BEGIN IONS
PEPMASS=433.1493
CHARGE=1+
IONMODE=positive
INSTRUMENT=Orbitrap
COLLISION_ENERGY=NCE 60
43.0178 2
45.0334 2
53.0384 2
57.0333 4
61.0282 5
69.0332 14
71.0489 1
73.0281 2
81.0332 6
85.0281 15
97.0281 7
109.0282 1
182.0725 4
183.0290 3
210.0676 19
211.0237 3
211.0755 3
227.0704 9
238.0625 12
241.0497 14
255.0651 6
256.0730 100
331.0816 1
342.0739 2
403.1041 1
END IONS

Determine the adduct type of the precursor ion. [M+H]+. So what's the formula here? C22H24O9. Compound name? Homonataloin B. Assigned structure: COc1c(O)ccc2c1C(=O)c1c(O)cc(C)cc1C2C1OC(CO)C(O)C(O)C1O. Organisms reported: Aloe jacksonii, Aloe speciosa, Aloe kedongensis, Aloe elgonica, among others.
